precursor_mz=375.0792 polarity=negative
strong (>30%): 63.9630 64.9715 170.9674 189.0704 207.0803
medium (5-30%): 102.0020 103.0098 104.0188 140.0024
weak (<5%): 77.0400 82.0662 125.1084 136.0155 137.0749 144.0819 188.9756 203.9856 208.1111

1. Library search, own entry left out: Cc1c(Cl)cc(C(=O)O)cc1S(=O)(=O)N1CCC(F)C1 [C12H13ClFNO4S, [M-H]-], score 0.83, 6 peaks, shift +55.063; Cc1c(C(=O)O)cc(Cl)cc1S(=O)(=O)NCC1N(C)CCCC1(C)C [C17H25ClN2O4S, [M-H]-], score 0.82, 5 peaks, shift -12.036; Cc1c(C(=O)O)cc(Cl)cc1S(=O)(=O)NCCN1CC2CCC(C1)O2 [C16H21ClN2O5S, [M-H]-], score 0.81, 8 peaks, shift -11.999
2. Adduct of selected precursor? [M-H]-
3. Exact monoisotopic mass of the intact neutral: 376.0860
4. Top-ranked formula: C15H21ClN2O5S
5. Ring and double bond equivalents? 6
6. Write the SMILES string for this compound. Cc1c(C(=O)O)cc(Cl)cc1S(=O)(=O)NC(C)CN1CCOCC1
7. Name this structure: 5-chloro-2-methyl-3-{[1-(morpholin-4-yl)propan-2-yl]sulfamoyl}benzoic acid
8. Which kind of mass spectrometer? Bruker timsTOF Pro 2
9. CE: 60 eV
10. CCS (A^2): 179.7
